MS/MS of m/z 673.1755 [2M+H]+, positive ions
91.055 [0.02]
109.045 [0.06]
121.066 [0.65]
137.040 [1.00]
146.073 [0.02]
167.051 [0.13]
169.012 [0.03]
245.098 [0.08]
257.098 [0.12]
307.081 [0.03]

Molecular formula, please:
C17H17FO4S
Give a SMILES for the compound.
O(C)c1cccc(CS(=O)Cc2cc(F)cc3c2OCOC3)c1
So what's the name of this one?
6-fluoro-8-{[(3-methoxyphenyl)methanesulfinyl]methyl}-2,4-dihydro-1,3-benzodioxine
Instrument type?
Bruker timsTOF Pro 2
Which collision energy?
60 eV
Collision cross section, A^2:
244.7
